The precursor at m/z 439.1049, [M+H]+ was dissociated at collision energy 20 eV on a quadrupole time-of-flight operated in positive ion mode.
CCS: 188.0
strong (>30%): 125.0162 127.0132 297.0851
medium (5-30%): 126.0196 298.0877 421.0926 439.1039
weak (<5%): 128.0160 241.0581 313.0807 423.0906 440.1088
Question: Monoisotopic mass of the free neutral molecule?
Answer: 438.0958
Question: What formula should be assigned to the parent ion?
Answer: C21H19ClF3N2O3+
Question: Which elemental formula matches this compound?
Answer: C21H18ClF3N2O3
Question: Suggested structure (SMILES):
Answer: O=c1c(C(F)(F)F)cc(-c2ccccc2)nn1CC(O)COCc1ccccc1Cl
